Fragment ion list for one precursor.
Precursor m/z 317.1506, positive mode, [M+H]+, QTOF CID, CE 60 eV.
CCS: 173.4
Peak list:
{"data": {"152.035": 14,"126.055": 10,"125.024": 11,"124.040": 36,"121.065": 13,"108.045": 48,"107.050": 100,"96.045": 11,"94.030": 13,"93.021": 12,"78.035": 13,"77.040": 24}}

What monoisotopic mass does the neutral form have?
316.1423
Ion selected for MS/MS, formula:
C17H21N2O4+
Fragmentation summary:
152.035 C7H6NO3+; 124.040 C6H6NO2+; 108.045 C6H6NO+; 107.050 C7H7O+; 77.040 C6H5+
The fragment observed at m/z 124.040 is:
C6H6NO2+
The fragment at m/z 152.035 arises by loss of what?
C10H15NO
Marker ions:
107.050 = hydroxybenzyl; 77.040 = phenyl
Composition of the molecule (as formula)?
C17H20N2O4
What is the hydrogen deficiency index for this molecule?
9
Which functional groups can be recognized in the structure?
amide, phenol, methoxy, benzene ring, pyridine
Elucidated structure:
COc1cc(=O)[nH]cc1C(=O)N(C)C(C)Cc1ccc(O)cc1
